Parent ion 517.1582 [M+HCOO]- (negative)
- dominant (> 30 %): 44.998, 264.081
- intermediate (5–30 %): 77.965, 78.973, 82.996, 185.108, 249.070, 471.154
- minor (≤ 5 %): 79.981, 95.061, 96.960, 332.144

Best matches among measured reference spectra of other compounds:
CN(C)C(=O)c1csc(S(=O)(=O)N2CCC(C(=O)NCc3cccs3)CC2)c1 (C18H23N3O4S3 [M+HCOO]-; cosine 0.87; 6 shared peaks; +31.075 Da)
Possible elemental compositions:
C23H28N4O3S2 (-0.6 ppm), C17H25ClF4N6O3 (-2.7 ppm), C21H28O12 (+4.1 ppm), C19H30F2O9S (+4.5 ppm); 163 CHNOPSFCl formulas within 5 ppm
Assigned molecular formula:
C23H28N4O3S2
Precursor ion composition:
C24H29N4O5S2-
Q: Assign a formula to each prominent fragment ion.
471.154 C23H27N4O3S2-, 264.081 C12H14N3O2S-, 185.108 C12H13N2-, 96.960 HO4S-, 95.061 C5H7N2-, 82.996 C4H3S-, 78.973 HNO2S-, 77.965 NO2S-
Which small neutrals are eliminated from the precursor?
CH2O2 (formic acid from the adduct) to 471.154
Functional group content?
amide, sulfonamide, benzene ring, piperidine, thiophene, pyrazole
Structure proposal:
Cc1ccc(-n2nc(C)c(S(=O)(=O)N3CCC(C(=O)NCc4cccs4)CC3)c2C)cc1
MS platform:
Orbitrap ID-X, MSn scans merged into one pseudo-MS2
CE:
stepped or merged NCE 15/20/40/60
